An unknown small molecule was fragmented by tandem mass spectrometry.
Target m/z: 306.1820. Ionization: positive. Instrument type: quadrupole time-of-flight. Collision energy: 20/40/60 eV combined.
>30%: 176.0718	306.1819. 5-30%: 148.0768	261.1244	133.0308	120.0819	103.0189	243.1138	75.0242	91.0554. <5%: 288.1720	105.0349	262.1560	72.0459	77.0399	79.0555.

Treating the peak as [M+H]+ leaves a neutral of 306.1820 - 1.0073 = 305.1747 Da.
Accurate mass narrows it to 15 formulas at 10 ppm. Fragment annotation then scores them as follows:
C9H23N9OS +0.3 ppm, 79%
C16H23N3O3 +2.6 ppm, 96%
C11H24ClN7O +5.4 ppm, 67%
C9H20FN9O2 +7.6 ppm, 73%
C11H21F2N7O -9.3 ppm, 61%
best_formula=C16H23N3O3 ppm_error=+2.6 rdbe=7
Formulas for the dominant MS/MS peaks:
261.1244 C14H17N2O3+, loss of dimethylamine or ethylamine (C2H7N)
243.1138 C14H15N2O2+, loss of C2H9NO
176.0718 C10H10NO2+, loss of C6H14N2O
148.0768 C9H10NO+, loss of C7H14N2O2
133.0308 C8H5O2+, loss of C8H19N3O
120.0819 C8H10N+, loss of C8H14N2O3
103.0189 C7H3O+, loss of C9H21N3O2
91.0554 C7H7+, loss of C9H17N3O3
75.0242 C6H3+, loss of C10H21N3O3
We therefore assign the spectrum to CN(C)C(=O)c1cccc(C(=O)N2CC(O)C(N(C)C)C2)c1, a compound of formula C16H23N3O3.
